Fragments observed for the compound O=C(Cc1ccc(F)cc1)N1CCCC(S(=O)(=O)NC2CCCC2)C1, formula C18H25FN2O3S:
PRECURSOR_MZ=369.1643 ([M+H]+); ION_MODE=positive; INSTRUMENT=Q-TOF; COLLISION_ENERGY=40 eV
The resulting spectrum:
LARGE, 30-100%: [84.082, 109.046, 220.114]
MEDIUM, 5-30%: [165.070, 148.043]
SMALL, 0-5%: [86.098, 233.132]
